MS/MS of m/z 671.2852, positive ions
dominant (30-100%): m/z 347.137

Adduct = [2M+Na]+
Formula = C19H20N2O3
Fragments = 347.137 C19H20N2NaO3+
Instrument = Bruker timsTOF Pro 2
Collision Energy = 40 eV
Ccs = 252.2
